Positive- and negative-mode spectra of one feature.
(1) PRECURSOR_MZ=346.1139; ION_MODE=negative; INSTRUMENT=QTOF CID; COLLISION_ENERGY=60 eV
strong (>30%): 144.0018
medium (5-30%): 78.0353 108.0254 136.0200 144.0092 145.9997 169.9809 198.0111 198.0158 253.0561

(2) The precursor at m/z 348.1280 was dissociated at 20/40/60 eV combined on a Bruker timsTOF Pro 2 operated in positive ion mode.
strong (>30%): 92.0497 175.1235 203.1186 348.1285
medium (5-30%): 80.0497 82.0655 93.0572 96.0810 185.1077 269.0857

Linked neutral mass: 347.1212 from 346.1139 as [M-H]-; 347.1207 from 348.1280 as [M+H]+
Formula	C18H19ClFN3O
Fragments	from the [M-H]- precursor, 253.0561 C12H11ClFN2O-, 144.0018 C6H4ClFN-, 136.0200 C7H3FNO-, 108.0254 C6H3FN-, 78.0353 C5H4N-
Smiles	O=C(Nc1ccc(F)c(Cl)c1)C1CCN(Cc2ccncc2)CC1
